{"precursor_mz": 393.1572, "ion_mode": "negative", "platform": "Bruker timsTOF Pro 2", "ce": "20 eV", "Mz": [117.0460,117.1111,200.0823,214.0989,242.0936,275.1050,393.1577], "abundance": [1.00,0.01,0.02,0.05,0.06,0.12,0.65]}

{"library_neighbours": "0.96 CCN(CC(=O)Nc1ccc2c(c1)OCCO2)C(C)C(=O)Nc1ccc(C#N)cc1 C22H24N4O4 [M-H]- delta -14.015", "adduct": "[M-H]-", "candidate_formulas": "C21H22N4O4 (+0.9 ppm), C11H20F2N10O4 (+2.0 ppm), C15H24F2N4O6 (-4.9 ppm); 118 CHNOPSFCl formulas within 10 ppm", "formula": "C21H22N4O4", "smiles": "CCN(CC(=O)Nc1cccc(C#N)c1)CC(=O)Nc1ccc2c(c1)OCCO2"}
